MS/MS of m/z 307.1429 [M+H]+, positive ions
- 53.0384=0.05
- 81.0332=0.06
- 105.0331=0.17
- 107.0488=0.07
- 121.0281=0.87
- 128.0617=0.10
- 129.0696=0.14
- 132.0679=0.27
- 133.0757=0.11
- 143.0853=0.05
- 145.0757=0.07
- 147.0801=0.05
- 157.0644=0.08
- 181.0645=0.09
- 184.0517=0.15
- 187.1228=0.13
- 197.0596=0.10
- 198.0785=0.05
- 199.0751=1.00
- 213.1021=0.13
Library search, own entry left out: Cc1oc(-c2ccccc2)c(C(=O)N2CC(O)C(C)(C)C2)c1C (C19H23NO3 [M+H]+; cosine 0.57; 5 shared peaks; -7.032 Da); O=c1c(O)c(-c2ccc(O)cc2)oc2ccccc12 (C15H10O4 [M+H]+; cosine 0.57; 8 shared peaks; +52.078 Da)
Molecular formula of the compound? C19H18N2O2
Q: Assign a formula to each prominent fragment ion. 199.0751 C13H11O2+; 184.0517 C12H8O2+; 132.0679 C8H8N2+; 121.0281 C7H5O2+; 105.0331 C7H5O+
Hallmark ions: 105.0331 = benzoyl
Contained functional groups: ketone, aniline nitrogen, benzene ring
SMILES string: Nc1ccccc1NC1=C2C(=O)c3ccccc3OC2CCC1
Instrument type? Orbitrap ID-X
Energy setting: NCE 60%
